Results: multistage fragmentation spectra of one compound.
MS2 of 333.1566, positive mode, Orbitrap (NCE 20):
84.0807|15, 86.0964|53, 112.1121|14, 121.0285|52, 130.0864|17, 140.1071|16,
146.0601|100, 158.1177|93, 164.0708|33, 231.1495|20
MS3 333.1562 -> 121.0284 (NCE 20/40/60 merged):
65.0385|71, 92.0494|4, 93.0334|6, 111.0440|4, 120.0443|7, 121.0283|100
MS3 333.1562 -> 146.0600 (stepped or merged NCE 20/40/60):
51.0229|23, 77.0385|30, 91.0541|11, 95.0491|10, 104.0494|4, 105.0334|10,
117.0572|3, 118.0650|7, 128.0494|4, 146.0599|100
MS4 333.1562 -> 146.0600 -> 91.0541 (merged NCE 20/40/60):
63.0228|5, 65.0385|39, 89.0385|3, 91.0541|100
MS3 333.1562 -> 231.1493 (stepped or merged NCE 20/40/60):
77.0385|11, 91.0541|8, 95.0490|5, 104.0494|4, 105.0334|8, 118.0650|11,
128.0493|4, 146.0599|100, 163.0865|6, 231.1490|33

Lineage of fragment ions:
C16H21N4O4+ -(C9H16N4O2)-> C7H5O2+
Which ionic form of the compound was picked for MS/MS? [M+H]+
Which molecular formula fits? C16H20N4O4
2D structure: CCC(C)C(NC(=O)C(C)n1nnc2ccccc2c1=O)C(=O)O
Common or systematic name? EiM07-17605
